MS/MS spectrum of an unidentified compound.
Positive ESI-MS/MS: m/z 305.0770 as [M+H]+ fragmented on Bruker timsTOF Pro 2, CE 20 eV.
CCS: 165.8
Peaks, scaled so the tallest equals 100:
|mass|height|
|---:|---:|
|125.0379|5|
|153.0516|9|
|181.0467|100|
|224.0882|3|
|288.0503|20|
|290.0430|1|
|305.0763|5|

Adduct [M+H]+ -> M = 305.0770 - 1.0073 = 304.0697 Da
For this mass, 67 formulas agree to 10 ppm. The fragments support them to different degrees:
C12H14F2N2O3S +1.3 ppm, 99%
C9H13ClN6O4 +3.4 ppm, 99%
C8H13F4N4O2P -4.9 ppm, 99%
C9H21ClN2O3S2 +5.0 ppm, 99%
Same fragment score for C12H14F2N2O3S and C9H13ClN6O4; reported formula C12H14F2N2O3S (error +1.3 ppm, RDBE 6).
Can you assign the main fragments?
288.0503 C12H12F2NO3S+, loss of ammonia (H3N)
181.0467 C10H7F2O+, loss of C2H8N2O2S
153.0516 C9H7F2+, loss of C3H8N2O3S
125.0379 C2H9N2O2S+, loss of C10H6F2O
The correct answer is 2-(2,5-difluorophenyl)-N-(2-sulfamoylethyl)cyclopropane-1-carboxamide, C12H14F2N2O3S, SMILES NS(=O)(=O)CCNC(=O)C1CC1c1cc(F)ccc1F.
